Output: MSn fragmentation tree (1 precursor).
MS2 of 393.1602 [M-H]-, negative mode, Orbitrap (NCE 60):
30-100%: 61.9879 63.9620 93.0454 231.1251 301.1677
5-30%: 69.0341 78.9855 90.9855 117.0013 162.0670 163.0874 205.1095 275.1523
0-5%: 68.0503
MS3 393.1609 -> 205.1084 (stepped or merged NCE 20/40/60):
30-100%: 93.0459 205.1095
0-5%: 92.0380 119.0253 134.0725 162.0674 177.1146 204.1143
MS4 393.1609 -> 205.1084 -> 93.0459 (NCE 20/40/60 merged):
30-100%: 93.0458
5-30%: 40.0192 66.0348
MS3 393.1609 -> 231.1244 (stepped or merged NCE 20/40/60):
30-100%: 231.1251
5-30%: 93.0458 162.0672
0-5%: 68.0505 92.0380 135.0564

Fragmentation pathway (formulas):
C18H25N4O4S- -(C8H12O3S)-> C10H13N4O- -(C5H8N2O)-> C5H5N2-
C18H25N4O4S- -(C6H10O3S)-> C12H15N4O-
1. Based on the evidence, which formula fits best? C18H26N4O4S
2. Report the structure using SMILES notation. C(=O)(c1ccnc(NC(=O)C(C)C)c1)N1CCN(C2CCS(=O)(=O)C2)CC1
